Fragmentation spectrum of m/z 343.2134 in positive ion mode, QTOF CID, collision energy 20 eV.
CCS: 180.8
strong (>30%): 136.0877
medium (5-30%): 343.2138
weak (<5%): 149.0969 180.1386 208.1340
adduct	[M+H]+
formula	C19H26N4O2
smiles	CCOc1ccc(CCN(C)C(=O)C2NCCc3c2cnn3C)cc1
